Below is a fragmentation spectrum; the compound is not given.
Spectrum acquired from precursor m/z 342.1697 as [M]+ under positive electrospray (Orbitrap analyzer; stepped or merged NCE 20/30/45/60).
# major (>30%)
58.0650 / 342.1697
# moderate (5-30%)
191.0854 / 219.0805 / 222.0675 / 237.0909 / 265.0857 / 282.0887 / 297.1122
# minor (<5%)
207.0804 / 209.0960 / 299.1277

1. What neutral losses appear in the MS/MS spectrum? C2H7N (dimethylamine or ethylamine) to 297.1122
2. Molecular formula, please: C20H24NO4+
3. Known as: Magnoflorine
4. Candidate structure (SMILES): COc1ccc2c(c1O)-c1c(O)c(OC)cc3c1C(C2)[N+](C)(C)CC3
5. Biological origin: Thalictrum minus, Phellodendron amurense and 131 more
